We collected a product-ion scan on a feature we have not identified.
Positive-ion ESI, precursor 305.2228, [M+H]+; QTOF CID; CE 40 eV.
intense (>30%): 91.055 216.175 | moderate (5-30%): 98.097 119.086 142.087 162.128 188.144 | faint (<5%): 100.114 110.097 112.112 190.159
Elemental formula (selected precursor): C18H29N2O2+. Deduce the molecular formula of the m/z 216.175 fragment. C15H22N+. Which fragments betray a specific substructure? 91.055 = benzyl/tropylium. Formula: C18H28N2O2. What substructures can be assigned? carboxylic acid, tertiary amine, benzene ring. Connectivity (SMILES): CC(CN1CCCC(N(C)CC(=O)O)CC1)c1ccccc1.
